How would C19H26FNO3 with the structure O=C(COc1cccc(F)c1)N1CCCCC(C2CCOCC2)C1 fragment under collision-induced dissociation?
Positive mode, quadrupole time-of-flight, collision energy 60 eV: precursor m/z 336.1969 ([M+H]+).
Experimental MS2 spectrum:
75.023 (11), 77.039 (27), 79.054 (21), 81.070 (16), 84.081 (32), 91.054 (100), 93.070 (17), 95.029 (81), 97.045 (31), 98.096 (32), 105.070 (20), 125.040 (20)
